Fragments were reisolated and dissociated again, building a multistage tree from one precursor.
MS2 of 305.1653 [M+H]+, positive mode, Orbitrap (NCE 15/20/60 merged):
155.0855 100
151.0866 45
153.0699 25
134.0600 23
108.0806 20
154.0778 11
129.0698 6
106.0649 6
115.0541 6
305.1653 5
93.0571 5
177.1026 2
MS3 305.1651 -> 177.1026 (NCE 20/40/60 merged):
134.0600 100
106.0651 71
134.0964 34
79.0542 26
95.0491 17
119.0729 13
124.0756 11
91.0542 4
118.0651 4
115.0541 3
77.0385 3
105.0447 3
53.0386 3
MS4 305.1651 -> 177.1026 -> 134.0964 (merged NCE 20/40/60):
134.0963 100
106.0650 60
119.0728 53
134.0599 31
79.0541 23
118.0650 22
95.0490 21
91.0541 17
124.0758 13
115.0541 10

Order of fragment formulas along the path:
C20H21N2O+ -(C10H8)-> C10H13N2O+ -(CHNO)-> C9H12N+
Question: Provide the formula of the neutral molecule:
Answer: C20H20N2O
Question: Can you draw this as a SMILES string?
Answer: Cc1ccc(N)cc1C(=O)NC(C)c1cccc2ccccc12
